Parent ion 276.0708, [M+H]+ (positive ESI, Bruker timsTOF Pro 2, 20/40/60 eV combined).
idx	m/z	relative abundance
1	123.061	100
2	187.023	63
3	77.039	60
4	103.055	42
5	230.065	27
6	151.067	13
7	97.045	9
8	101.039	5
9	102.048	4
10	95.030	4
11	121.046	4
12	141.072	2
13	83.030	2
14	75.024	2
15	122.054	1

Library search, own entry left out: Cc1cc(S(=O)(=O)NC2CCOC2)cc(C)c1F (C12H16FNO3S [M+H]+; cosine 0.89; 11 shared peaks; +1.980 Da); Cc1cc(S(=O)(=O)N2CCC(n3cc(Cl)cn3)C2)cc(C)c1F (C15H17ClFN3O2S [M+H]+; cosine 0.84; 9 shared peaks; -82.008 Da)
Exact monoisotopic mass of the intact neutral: 275.0628
Which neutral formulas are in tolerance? C10H13NO8 (-2.2 ppm), C11H14FNO4S (+2.8 ppm), C9H20Cl2NO2P (+9.6 ppm); 31 CHNOPSFCl formulas within 10 ppm
Molecular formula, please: C11H14FNO4S
Precursor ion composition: C11H15FNO4S+
Q: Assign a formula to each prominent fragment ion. 230.065 C10H13FNO2S+; 187.023 C8H8FO2S+; 123.061 C8H8F+
Give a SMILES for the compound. Cc1cc(S(=O)(=O)N(C)CC(=O)O)cc(C)c1F
Give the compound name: 2-(N-methyl-4-fluoro-3,5-dimethylbenzenesulfonamido)acetic acid
